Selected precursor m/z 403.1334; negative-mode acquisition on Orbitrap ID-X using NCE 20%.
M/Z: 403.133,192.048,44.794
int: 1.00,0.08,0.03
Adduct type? [M-H]-. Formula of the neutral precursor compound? C20H24N2O5S. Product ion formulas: 192.048 C10H10NOS-. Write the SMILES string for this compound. COc1cc(C(=O)Nc2sc3c(c2C(N)=O)CCCCC3)cc(OC)c1OC.
